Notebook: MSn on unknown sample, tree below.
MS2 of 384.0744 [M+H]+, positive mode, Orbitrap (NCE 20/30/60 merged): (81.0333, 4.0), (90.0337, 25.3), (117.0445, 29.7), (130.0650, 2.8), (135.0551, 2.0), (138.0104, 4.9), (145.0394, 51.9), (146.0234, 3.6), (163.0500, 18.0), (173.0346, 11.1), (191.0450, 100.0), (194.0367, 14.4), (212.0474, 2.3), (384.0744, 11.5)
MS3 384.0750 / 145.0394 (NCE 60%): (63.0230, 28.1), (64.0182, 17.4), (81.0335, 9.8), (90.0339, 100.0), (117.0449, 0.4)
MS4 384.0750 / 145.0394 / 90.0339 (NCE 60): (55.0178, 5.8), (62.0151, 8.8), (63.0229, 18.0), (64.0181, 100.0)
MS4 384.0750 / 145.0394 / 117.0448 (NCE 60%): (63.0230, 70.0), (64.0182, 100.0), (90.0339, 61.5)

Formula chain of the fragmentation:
C19H15ClN3O4+, minus C11H10ClNO3 gives C8H5N2O+, minus C2HNO gives C6H4N+
C19H15ClN3O4+, minus C11H10ClNO3 gives C8H5N2O+, minus CO gives C7H5N2+
Composition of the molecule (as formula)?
C19H14ClN3O4
Structural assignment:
O=C(OC1CCN(c2ccccc2Cl)C1=O)c1n[nH]c(=O)c2ccccc12
